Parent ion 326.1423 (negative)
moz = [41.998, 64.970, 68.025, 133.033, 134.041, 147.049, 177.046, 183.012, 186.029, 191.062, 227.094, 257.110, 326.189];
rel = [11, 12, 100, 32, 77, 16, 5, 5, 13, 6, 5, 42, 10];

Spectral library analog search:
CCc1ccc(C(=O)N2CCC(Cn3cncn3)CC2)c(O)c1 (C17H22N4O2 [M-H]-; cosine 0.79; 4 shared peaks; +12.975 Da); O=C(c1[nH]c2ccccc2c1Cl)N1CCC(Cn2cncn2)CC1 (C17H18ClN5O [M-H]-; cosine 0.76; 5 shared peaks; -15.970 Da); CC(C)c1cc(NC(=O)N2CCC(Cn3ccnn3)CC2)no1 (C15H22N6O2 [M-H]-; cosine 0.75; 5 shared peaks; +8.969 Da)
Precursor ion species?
[M-H]-
Candidate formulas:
C11H26ClN5O2S (0.0 ppm), C17H18FN5O (+0.1 ppm), C16H25NO4S (-2.6 ppm), C16H22FNO5 (+4.2 ppm); 19 CHNOPSFCl formulas within 5 ppm
Formula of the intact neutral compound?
C17H18FN5O
What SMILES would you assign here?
C1CCN(C(=O)c2cc3cc(F)ccc3[nH]2)CC1Cn1ccnn1
Which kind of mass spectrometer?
Orbitrap ID-X
Which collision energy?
45% (normalized)
